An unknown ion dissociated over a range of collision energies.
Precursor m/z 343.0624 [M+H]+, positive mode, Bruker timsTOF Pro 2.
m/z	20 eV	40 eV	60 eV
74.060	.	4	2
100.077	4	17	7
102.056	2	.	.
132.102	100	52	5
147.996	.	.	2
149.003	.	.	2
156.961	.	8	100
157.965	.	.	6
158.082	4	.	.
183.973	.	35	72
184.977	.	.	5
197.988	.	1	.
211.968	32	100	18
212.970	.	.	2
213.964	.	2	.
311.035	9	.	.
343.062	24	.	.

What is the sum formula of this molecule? C15H16Cl2N2O3
Translate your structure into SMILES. COCC1CN(C(=O)c2[nH]c3ccc(Cl)cc3c2Cl)CCO1
Compound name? 3,5-dichloro-2-[2-(methoxymethyl)morpholine-4-carbonyl]-1H-indole
